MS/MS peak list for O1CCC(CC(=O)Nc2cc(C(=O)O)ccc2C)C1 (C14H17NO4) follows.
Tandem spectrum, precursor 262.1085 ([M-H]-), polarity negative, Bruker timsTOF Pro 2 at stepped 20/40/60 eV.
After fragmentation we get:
strong (>30%): 218.1191 [C13H16NO2-]
medium (5-30%): 262.1090 [C14H16NO4-] 128.0720 [C6H10NO2-] 106.0661 [C7H8N-]
weak (<5%): 98.0605 [C5H8NO-]
